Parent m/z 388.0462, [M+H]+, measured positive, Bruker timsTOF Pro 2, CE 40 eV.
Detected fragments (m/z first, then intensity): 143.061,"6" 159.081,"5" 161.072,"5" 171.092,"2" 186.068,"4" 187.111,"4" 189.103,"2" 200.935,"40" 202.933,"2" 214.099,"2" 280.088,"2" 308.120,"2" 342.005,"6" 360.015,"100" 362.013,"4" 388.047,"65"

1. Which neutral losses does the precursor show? C2H4 (ethylene) to 360.015
2. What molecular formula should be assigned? C18H15BrFN3O
3. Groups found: amide, benzene ring, imidazole, aryl fluoride, aryl bromide
4. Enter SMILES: CCn1ccnc1-c1cccc(NC(=O)c2c(F)cccc2Br)c1
